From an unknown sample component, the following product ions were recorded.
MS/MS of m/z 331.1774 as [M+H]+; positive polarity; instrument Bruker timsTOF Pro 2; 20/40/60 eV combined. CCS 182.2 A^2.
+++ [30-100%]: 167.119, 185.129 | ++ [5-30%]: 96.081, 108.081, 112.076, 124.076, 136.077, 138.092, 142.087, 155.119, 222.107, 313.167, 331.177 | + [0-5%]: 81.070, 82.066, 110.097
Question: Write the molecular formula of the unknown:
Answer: C17H22N4O3
Question: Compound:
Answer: 2-{3-hydroxy-1-[(3-phenyl-1,2,4-oxadiazol-5-yl)methyl]piperidin-3-yl}-N-methylacetamide
Question: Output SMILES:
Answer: c1cccc(-c2noc(CN3CCCC(O)(CC(=O)NC)C3)n2)c1
